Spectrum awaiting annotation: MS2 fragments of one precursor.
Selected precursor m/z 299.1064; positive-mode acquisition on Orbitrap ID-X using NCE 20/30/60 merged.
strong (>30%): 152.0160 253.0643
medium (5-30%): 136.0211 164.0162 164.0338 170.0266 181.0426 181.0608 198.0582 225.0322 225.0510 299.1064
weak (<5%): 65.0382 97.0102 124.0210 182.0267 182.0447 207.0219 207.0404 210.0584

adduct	[M+H]+
neutral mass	298.0987
precursor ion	C13H19N2O4S+
fragments	253.0643 C11H13N2O3S+; 225.0322 C9H9N2O3S+; 198.0582 C9H12NO2S+; 181.0426 C8H9N2OS+; 170.0266 C7H8NO2S+; 164.0162 C8H6NOS+; 152.0160 C7H6NOS+; 136.0211 C7H6NS+
neutral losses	C2H6O (ethanol) to 253.0643
formula	C13H18N2O4S
rdbe	6
class	Organoheterocyclic compounds > Thiophenes
groups	ester; carbamate; thiophene
smiles	CCOC(=O)c1c(N)sc2c1CCN(C(=O)OCC)C2
